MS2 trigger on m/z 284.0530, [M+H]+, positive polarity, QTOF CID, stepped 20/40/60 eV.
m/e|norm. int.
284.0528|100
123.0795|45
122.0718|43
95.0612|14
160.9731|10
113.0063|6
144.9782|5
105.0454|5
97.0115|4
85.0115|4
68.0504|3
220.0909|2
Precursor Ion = C11H14N3O2S2+
Fragments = 160.9731 C5H5O2S2+, 144.9782 C5H5OS2+, 122.0718 C6H8N3+, 105.0454 C6H5N2+, 95.0612 C5H7N2+
Formula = C11H13N3O2S2
Smiles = Cc1csc(S(=O)(=O)N2CCCc3n[nH]cc32)c1
